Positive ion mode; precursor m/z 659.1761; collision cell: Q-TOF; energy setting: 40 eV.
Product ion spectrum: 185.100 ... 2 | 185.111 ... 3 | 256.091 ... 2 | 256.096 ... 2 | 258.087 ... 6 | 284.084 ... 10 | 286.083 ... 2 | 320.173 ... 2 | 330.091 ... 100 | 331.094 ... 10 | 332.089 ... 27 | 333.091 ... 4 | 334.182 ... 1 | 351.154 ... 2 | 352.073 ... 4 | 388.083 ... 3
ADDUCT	[2M+H]+
FORMULA	C15H17ClFNO4
GROUPS	carboxylic acid; amide; benzene ring; pyrrolidine; aryl fluoride; aryl chloride
SMILES	CC1CN(C(=O)COc2ccc(F)c(Cl)c2)CC1(C)C(=O)O
